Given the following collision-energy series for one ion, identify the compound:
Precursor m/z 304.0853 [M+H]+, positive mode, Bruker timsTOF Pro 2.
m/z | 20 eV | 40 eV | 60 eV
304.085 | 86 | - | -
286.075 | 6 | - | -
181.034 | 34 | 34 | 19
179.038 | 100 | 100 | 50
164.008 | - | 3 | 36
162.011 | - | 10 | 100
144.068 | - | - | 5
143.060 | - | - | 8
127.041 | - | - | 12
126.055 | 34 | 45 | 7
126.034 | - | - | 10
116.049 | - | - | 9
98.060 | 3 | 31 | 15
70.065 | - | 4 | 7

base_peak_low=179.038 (C9H8ClN2+); base_peak_high=162.011 (C9H5ClN+)
{"fragments": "179.038 C9H8ClN2+, 162.011 C9H5ClN+, 127.041 C9H5N+, 126.055 C6H8NO2+, 126.034 C9H4N+, 98.060 C5H8NO+", "formula": "C15H14ClN3O2", "smiles": "c12nc(NC(=O)C3CCNC(=O)C3)ccc1cccc2Cl"}
